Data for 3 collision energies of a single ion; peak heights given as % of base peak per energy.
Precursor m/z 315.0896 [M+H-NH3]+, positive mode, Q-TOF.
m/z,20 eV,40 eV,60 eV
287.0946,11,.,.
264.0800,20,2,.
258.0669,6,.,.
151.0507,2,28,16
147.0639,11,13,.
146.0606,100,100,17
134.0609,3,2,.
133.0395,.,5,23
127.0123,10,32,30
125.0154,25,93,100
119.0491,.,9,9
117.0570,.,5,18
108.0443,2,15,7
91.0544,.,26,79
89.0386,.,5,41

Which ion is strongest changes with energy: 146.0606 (C9H8NO+) at the low end, 125.0154 (C7H6Cl+) at the high end.
1. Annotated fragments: 287.0946 C16H16ClN2O+; 146.0606 C9H8NO+; 133.0395 C7H5N2O+; 125.0154 C7H6Cl+; 117.0570 C8H7N+; 91.0544 C7H7+; 89.0386 C7H5+
2. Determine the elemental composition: C17H18ClN3O2
3. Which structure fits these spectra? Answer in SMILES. c1ccc(C)c(C(N)=O)c1NCC(=O)NCc1cccc(Cl)c1
